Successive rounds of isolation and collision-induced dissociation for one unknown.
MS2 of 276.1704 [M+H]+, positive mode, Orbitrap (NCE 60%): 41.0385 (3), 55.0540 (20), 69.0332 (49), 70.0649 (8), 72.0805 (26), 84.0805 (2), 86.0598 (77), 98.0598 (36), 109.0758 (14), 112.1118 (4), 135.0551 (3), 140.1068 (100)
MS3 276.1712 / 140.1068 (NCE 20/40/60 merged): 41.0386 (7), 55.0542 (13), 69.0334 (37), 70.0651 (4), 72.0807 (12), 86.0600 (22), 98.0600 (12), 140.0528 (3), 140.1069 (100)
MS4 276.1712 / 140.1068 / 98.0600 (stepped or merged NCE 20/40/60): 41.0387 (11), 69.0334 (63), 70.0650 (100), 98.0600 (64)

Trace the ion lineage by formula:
C15H22N3O2+, minus C7H8N2O gives C8H14NO+, minus C3H6 gives C5H8NO+
Identify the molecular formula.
C15H21N3O2
Structure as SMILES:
Cc1ccncc1NC(=O)C(C(C)C)N1CCCC1=O
